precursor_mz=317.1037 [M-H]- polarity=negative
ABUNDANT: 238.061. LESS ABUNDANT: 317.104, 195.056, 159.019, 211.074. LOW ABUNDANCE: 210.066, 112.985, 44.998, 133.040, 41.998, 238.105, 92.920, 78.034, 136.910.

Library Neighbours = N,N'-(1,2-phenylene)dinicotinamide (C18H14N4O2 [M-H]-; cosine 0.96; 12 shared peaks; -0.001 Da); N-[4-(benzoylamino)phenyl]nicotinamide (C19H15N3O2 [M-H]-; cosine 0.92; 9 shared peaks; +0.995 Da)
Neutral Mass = 318.1117
Formula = C18H14N4O2
Precursor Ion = C18H13N4O2-
Fragments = 238.061 C13H8N3O2-; 211.074 C12H9N3O-; 210.066 C12H8N3O-; 195.056 C12H7N2O-; 159.019 C8H3N2O2-
Groups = amide, benzene ring, pyridine
Smiles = O=C(Nc1ccccc1NC(=O)c1ccncc1)c1ccncc1
Instrument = Orbitrap ID-X
Collision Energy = NCE 45
